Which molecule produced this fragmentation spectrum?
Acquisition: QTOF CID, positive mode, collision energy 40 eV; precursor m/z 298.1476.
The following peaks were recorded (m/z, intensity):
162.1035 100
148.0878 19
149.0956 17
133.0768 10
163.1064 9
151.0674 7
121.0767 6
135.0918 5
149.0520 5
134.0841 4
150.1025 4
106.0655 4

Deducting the [M+H]+ adduct from the precursor gives 298.1476 - 1.0073 = 297.1403 Da.
Candidates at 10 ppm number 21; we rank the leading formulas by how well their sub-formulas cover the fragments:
C13H17F2N5O +0.7 ppm, 90%
C16H16FN5 +4.5 ppm, 90%
C13H20FN5S -6.8 ppm, 90%
C15H21ClFN3 -1.6 ppm, 88%
Coverage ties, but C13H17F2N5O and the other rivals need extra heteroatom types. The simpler C16H16FN5 is right (+4.5 ppm; RDBE 11).
Given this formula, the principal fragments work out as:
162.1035 C9H12N3+, loss of C7H5FN2
151.0674 C8H8FN2+, loss of C8H9N3
149.0956 C8H11N3+, loss of C8H6FN2
148.0878 C8H10N3+, loss of C8H7FN2
135.0918 C8H11N2+, loss of C8H6FN3
133.0768 C8H9N2+, loss of C8H8FN3
121.0767 C7H9N2+, loss of C9H8FN3
Observed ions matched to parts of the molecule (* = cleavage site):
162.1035 *CN1CCc2cnc(C)nc2C1
151.0674 *Cc1nc2c(F)cccc2[nH]1
149.0956 *N1CCc2cnc(C)nc2C1
148.0878 *N1CCc2cnc(C)nc2C1
Assigned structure Cc1ncc2c(n1)CN(Cc1nc3c(F)cccc3[nH]1)CC2; molecular formula C16H16FN5.
